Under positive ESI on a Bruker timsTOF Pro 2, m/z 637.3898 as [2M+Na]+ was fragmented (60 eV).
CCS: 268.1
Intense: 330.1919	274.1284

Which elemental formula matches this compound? C15H25N5O2
Write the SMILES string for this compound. C(=O)(c1ncn(C(C)(C)C)n1)N1CCOC2CCN(C)CC21
